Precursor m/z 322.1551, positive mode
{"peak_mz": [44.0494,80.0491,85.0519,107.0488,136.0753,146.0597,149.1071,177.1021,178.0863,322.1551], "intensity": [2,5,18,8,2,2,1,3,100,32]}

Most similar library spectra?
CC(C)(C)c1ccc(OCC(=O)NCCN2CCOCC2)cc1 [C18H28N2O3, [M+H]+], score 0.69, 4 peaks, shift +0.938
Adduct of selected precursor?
[M+H]+
Candidate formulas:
C19H19N3O2 (+0.3 ppm), C11H23N5O4S (+2.3 ppm), C14H19F4N3O (+4.4 ppm); 17 CHNOPSFCl formulas within 5 ppm
State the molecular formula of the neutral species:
C19H19N3O2
What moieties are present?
amide; benzene ring; pyrazole
Proposed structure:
O=C(COc1ccccc1)NCCn1cc(-c2ccccc2)cn1
MS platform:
Orbitrap ID-X
Energy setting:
NCE 20/30/60 merged
